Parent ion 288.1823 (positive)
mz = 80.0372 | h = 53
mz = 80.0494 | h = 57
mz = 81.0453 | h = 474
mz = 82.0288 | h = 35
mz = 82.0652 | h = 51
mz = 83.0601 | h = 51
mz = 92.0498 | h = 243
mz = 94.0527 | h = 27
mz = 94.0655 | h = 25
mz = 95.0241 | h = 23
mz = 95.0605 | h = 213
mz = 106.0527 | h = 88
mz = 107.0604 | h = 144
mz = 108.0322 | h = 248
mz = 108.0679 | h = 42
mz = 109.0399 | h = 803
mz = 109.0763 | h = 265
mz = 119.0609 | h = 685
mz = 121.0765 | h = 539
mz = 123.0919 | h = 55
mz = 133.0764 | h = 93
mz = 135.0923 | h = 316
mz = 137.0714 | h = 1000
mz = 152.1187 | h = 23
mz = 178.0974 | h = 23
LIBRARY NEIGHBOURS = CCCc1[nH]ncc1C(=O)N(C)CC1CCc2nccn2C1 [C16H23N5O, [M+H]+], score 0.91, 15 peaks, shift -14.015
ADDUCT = [M+H]+
FORMULA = C15H21N5O
GROUPS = amide, imidazole, pyrazole
SMILES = CCCc1[nH]ncc1C(=O)NCC1CCc2nccn2C1
INSTRUMENT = Bruker timsTOF Pro 2
COLLISION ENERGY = 60 eV
CCS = 172.8
